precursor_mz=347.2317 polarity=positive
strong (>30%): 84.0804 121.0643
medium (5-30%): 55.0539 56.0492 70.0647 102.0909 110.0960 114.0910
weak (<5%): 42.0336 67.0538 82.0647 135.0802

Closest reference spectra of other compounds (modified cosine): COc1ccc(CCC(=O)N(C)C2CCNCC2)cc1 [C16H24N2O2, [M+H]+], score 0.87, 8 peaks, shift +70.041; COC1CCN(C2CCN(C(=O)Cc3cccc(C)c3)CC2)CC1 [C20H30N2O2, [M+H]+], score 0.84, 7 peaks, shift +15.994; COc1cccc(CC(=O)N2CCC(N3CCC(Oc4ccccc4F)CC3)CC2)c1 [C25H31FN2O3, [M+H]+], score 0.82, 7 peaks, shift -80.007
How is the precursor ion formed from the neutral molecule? [M+H]+
Possible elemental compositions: C14H31N6O2P (-0.5 ppm), C13H27FN8O2 (+0.9 ppm), C10H28F2N8O3 (-2.4 ppm), C18H32F2N2S (-2.9 ppm), C20H30N2O3 (-3.5 ppm); 10 CHNOPSFCl formulas within 5 ppm
Assigned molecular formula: C20H30N2O3
Q: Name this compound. 3-(4-methoxyphenyl)-1-[4-(3-methoxypyrrolidin-1-yl)piperidin-1-yl]propan-1-one
Deduced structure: COc1ccc(CCC(=O)N2CCC(N3CCC(OC)C3)CC2)cc1
Which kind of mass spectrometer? Orbitrap ID-X
Collision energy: NCE 60%
